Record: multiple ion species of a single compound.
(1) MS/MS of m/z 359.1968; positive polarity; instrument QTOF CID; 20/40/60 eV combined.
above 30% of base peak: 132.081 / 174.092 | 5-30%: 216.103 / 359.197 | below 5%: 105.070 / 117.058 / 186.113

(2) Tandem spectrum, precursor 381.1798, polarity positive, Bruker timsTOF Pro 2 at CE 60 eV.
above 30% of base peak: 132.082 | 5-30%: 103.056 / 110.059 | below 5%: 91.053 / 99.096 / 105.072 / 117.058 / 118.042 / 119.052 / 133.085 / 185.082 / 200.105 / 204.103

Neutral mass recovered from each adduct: 358.1895 from 359.1968 as [M+H]+; 358.1906 from 381.1798 as [M+Na]+.
{"formula": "C20H26N2O4", "fragments": "from the [M+Na]+ precursor, 132.082 C9H10N+; 103.056 C8H7+", "smiles": "CC(=O)N1CCc2ccccc2C1CC(=O)N1CC(C(=O)O)CC1(C)C", "name": "1-[2-(2-acetyl-1,2,3,4-tetrahydroisoquinolin-1-yl)acetyl]-5,5-dimethylpyrrolidine-3-carboxylic acid"}
